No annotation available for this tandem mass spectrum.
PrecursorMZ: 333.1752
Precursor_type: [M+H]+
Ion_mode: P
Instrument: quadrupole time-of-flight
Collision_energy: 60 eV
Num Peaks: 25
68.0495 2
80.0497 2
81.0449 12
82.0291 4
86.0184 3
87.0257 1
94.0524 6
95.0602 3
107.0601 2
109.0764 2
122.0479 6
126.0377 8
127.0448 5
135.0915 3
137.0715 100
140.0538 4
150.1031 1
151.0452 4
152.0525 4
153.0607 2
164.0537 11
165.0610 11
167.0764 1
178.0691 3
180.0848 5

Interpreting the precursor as [M+H]+ gives M = 333.1752 - 1.0073, i.e. 332.1679 Da.
36 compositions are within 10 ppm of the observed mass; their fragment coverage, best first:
C14H25FN4O2S -0.9 ppm, 100%
C17H24N4OS +2.5 ppm, 100%
C15H29N2O2PS -2.4 ppm, 99%
C16H29ClN2OS -3.0 ppm, 93%
C14H28N4OS2 -7.6 ppm, 93%
Tie-break: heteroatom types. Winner C17H24N4OS (+2.5 ppm, RDBE 8); runner-up C14H25FN4O2S needs more element kinds.
Going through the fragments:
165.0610 C9H11NS+, loss of C8H14N3O
164.0537 C9H10NS+, loss of C8H15N3O
137.0715 C7H9N2O+, loss of C10H16N2S
126.0377 C6H8NS+, loss of C11H17N3O
122.0479 C6H6N2O+, loss of C11H19N2S
94.0524 C5H6N2+, loss of C12H19N2OS
81.0449 C4H5N2+, loss of C13H20N2OS
It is 3-(4,5-dimethyl-1,3-thiazol-2-yl)-1-(3-ethyl-1-methyl-1H-pyrazole-5-carbonyl)piperidine, C17H24N4OS; SMILES string CCc1cc(C(=O)N2CCCC(c3nc(C)c(C)s3)C2)n(C)n1.
